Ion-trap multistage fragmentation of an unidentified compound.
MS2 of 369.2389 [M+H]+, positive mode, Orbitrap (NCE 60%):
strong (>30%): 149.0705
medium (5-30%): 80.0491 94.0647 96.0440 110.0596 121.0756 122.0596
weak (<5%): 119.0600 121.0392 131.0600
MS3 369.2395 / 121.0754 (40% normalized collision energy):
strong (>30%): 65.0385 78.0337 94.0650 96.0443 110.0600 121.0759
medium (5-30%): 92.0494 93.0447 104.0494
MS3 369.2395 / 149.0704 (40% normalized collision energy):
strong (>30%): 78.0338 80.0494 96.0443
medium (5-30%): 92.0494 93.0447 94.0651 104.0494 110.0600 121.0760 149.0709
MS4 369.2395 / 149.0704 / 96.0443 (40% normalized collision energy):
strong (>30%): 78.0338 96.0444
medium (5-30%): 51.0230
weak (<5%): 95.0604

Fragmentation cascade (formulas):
C20H29N6O+, minus C13H20N4O gives C7H9N2+
C20H29N6O+, minus C12H20N4 gives C8H9N2O+, minus C3H3N gives C5H6NO+
formula	C20H28N6O
smiles	Cc1cc(N2CCN(C(=O)c3cccnc3N(C)C)CC2)nc(C(C)C)n1
